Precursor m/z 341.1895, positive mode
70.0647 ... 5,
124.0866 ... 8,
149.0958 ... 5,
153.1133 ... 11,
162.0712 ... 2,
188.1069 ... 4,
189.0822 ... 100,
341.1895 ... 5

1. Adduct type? [M+H]+
2. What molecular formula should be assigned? C18H21FN6
3. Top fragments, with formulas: 189.0822 C11H10FN2+; 153.1133 C7H13N4+; 124.0866 C6H10N3+
4. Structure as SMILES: CCn1nc(C)c(CN2CCc3[nH]cnc3C2c2ccc(F)cc2)n1
5. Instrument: Orbitrap ID-X
6. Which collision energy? NCE 20%
